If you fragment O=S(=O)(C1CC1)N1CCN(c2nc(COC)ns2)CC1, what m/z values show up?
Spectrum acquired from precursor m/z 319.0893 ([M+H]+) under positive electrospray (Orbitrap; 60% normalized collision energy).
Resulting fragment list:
44.9791	7	CHS+
55.0414	3	C3H5N+
56.0492	5	C3H6N+
71.9899	93	C2H2NS+
83.0600	100	C4H7N2+
84.0678	12	C4H8N2+
88.0211	3	C3H6NS+
109.0630	4
110.0709	12
115.0321	5	C4H7N2S+
127.0194	3	C4H5N3S+
142.0430	17	C5H8N3S+
149.0818	5
182.0619	43	C7H10N4S+
247.0444	14
